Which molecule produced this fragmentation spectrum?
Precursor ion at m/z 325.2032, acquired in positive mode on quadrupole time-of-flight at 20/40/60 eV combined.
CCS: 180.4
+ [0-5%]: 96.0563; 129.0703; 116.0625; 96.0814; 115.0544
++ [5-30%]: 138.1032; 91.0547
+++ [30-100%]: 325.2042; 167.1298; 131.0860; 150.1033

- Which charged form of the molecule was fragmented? [M+H]+
- Theoretical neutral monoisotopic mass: 324.1950
- Give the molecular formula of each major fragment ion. 167.1298 C8H15N4+, 150.1033 C8H12N3+, 131.0860 C10H11+
- m/z 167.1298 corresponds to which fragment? C8H15N4+
- Provide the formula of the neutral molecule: C19H24N4O
- Report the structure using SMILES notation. O=C(NCc1nnc2n1CCCCC2)C1CCCc2ccccc21
